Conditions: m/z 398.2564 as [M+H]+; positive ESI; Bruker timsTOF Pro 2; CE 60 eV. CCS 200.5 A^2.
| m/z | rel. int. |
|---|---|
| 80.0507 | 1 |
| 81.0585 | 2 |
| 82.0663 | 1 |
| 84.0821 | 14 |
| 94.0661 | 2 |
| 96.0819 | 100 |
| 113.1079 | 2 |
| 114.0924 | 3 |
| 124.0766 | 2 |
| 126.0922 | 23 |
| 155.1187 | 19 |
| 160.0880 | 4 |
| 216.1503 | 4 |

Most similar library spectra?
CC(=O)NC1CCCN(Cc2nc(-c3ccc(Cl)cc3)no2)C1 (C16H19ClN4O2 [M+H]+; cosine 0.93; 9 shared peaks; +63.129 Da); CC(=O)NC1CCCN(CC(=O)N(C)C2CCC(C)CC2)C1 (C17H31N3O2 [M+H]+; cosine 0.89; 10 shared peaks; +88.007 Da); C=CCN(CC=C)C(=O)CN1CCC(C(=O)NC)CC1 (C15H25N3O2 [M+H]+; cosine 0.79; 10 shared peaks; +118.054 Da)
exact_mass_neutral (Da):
397.2478
Give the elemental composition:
C22H31N5O2
Annotate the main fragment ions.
160.0880 C9H10N3+, 155.1187 C8H15N2O+, 126.0922 C7H12NO+, 96.0819 C6H10N+, 84.0821 C5H10N+
SMILES:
CC(=O)NC1CCCN(CC(=O)Nc2cc(C(C)(C)C)nn2-c2ccccc2)C1
